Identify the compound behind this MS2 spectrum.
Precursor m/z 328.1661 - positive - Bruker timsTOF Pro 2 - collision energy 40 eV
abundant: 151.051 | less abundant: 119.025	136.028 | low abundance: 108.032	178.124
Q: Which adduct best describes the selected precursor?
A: [M+H]+
Q: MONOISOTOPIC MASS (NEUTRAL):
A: 327.1583
Q: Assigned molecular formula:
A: C18H21N3O3
Q: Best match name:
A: 4-(4-hydroxyphenyl)-N-(6-methoxypyridin-3-yl)piperidine-1-carboxamide
Q: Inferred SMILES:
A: COc1ccc(NC(=O)N2CCC(c3ccc(O)cc3)CC2)cn1
